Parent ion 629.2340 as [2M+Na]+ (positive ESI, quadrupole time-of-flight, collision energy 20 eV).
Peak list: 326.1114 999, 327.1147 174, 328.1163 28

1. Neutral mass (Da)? 303.1219
2. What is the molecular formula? C15H17N3O4
3. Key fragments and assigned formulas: 326.1114 C15H17N3NaO4+
